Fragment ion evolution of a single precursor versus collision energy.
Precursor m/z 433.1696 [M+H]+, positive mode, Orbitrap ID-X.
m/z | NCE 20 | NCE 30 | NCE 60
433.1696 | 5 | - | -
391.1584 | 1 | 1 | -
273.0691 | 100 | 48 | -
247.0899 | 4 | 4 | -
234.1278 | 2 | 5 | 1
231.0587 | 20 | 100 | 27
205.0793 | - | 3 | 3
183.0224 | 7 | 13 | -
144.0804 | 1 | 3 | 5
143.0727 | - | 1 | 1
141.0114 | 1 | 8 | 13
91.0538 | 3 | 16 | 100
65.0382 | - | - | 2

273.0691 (C14H13N2O2S+) dominates at low energy and 91.0538 (C7H7+) at high energy.
{"fragments": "273.0691 C14H13N2O2S+; 231.0587 C12H11N2OS+; 183.0224 C7H7N2O2S+; 141.0114 C5H5N2OS+; 91.0538 C7H7+", "formula": "C24H24N4O2S", "smiles": "CC(=O)N(Cc1ccccc1)c1nc(C)c(C(=O)NCCc2c[nH]c3ccccc23)s1"}
